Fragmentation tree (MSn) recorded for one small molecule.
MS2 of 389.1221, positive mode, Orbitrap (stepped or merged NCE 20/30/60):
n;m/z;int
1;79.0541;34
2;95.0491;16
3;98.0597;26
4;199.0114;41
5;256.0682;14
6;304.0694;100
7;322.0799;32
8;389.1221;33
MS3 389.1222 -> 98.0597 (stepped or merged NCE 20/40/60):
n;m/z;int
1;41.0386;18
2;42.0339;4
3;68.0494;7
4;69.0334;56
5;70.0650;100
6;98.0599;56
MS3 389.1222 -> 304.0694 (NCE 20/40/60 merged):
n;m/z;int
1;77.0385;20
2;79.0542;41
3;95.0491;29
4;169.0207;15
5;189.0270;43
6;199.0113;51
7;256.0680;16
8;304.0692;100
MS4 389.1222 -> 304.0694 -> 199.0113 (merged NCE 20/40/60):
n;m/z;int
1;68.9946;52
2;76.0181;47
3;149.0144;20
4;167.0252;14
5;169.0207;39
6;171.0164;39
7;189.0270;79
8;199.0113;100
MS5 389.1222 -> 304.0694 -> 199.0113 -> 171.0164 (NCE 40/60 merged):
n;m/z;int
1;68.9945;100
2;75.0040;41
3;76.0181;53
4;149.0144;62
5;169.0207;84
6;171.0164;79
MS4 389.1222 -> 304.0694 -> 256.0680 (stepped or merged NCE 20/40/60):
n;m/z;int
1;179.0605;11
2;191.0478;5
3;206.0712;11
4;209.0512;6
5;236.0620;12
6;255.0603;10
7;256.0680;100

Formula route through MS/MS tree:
C19H16F3N4O2+ -(C14H8F3N3O)-> C5H8NO+
C19H16F3N4O2+ -(C4H7NO)-> C15H9F3N3O+ -(C7H7N)-> C8H2F3N2O+ -(CO)-> C7H2F3N2+
C19H16F3N4O2+ -(C4H7NO)-> C15H9F3N3O+ -(CHFO)-> C14H8F2N3+
Question: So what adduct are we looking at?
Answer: [M+H]+
Question: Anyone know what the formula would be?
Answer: C19H15F3N4O2
Question: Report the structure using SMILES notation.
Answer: N#Cc1cc(C(=O)Nc2cccc(CN3CCCC3=O)c2)cnc1C(F)(F)F
